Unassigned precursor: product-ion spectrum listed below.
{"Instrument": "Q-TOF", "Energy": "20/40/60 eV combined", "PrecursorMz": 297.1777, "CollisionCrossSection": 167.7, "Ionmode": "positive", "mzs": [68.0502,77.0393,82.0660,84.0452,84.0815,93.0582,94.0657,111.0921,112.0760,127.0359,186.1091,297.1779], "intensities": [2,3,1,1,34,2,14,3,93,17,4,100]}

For [M+H]+ the neutral molecule weighs 297.1777 - 1.0073 = 296.1704.
Candidate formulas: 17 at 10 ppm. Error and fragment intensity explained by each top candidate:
C16H22F2N2O +1.4 ppm, 99%
C11H20N8O2 -1.7 ppm, 86%
C13H23F3N2O2 -2.5 ppm, 77%
C8H21FN8O3 -5.5 ppm, 77%
C9H25N6O3P -7.3 ppm, 77%
C16H22F2N2O accounts for the largest share of fragment intensity and is selected (+1.4 ppm, RDBE 6).
Assigned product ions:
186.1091 C10H14F2N+, loss of C6H9NO
127.0359 C7H5F2+, loss of C9H18N2O
112.0760 C6H10NO+, loss of C10H13F2N
84.0815 C5H10N+, loss of C11H13F2NO; tetrahydropyridinium (piperidine type)
Substructures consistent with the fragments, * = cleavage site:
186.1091 *NC(C)CCc1ccc(F)c(F)c1
127.0359 *Cc1ccc(F)c(F)c1
112.0760 *C(=O)C1CCNCC1
84.0815 *C1CCNCC1
Hence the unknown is CC(CCc1ccc(F)c(F)c1)NC(=O)C1CCNCC1, corresponding to C16H22F2N2O.
